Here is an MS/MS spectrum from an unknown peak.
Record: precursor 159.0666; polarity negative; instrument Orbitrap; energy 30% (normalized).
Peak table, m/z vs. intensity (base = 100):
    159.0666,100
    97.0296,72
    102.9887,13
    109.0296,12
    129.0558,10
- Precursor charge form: [M-H]-
- Computed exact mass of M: 160.0736
- Can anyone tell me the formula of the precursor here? C7H11O4-
- Identify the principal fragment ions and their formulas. 129.0558 C6H9O3-; 109.0296 C6H5O2-; 97.0296 C5H5O2-
- Which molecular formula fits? C7H12O4
- Ring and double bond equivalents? 2
- Structure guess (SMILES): COC(C(=O)O)C1CCOC1
